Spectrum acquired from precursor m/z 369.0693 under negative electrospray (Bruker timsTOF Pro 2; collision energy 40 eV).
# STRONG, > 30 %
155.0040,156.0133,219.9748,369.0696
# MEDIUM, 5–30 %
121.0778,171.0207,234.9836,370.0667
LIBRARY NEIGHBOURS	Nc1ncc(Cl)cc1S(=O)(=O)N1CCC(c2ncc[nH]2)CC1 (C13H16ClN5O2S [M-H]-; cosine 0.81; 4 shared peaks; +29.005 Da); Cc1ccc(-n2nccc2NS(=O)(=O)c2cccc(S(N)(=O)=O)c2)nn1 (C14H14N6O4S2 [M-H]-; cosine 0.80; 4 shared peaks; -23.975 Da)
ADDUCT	[M-H]-
CANDIDATE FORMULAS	C14H18N4O4S2 (-1.0 ppm), C9H18F4N4O3S2 (+2.5 ppm), C12H23ClF3O3PS (+5.3 ppm), C14H18F3O6P (-7.4 ppm); 161 CHNOPSFCl formulas within 10 ppm
FORMULA	C14H18N4O4S2
FRAGMENTS	219.9748 C6H6NO4S2-; 156.0133 C6H6NO2S-; 121.0778 C7H9N2-
SMILES	NS(=O)(=O)c1cccc(S(=O)(=O)N2CCC(c3ncc[nH]3)CC2)c1
